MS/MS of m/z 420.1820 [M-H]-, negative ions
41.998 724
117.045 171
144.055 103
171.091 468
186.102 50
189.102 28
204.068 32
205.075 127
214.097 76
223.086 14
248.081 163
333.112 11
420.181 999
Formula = C26H23N5O
Fragments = 171.091 C11H11N2-; 117.045 C7H5N2-; 41.998 CNO-
Diagnostic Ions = 41.998 = cyanate
Groups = amide; benzene ring; pyridine; imidazole
Smiles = CC(C)C(NC(=O)c1cc(-c2cccnc2)nc2ccccc12)c1nc2ccccc2[nH]1
Instrument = Orbitrap ID-X
Collision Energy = NCE 20/45/60 merged
